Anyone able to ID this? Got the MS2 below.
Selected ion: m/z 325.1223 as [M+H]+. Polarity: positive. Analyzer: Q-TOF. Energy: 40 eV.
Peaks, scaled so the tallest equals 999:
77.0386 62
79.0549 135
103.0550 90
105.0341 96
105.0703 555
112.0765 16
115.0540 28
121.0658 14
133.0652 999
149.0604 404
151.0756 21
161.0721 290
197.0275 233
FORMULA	C15H20N2O4S
GROUPS	lactam; sulfonamide; benzene ring
SMILES	CC1NC(=O)CCC1NS(=O)(=O)c1ccc2c(c1)CCCO2
